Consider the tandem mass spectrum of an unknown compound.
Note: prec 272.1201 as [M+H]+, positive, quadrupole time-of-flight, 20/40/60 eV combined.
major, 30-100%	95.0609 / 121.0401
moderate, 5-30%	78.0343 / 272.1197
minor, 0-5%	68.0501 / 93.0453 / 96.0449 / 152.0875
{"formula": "C15H14FN3O", "smiles": "O=C(Nc1ccncc1)NC1CC1c1ccc(F)cc1", "name": "3-[(1R,2S)-2-(4-fluorophenyl)cyclopropyl]-1-(pyridin-4-yl)urea"}
